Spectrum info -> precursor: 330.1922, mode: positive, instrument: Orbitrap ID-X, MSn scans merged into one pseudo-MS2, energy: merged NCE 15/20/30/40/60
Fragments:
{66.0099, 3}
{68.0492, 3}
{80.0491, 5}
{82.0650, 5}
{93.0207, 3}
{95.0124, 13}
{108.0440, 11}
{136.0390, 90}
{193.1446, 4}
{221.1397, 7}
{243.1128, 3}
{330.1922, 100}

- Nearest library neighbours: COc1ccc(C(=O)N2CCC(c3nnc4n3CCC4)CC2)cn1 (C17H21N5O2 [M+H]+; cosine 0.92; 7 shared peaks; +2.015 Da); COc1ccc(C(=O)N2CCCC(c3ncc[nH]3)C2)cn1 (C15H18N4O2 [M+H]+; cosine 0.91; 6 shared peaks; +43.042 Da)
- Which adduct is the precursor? [M+H]+
- Formula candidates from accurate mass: C17H23N5O2 (-0.8 ppm), C9H27N7O4S (+1.2 ppm), C12H26F3N5S (-3.6 ppm), C14H29F2NO3S (+4.0 ppm), C14H24FN5O3 (-4.2 ppm); 13 CHNOPSFCl formulas within 5 ppm
- Empirical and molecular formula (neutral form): C17H23N5O2
- Enter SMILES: CCCn1cnnc1C1CCN(C(=O)c2ccc(OC)nc2)CC1
- Which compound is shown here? 2-METHOXY-5-[4-(4-PROPYL-4H-1,2,4-TRIAZOL-3-YL)PIPERIDINE-1-CARBONYL]PYRIDINE
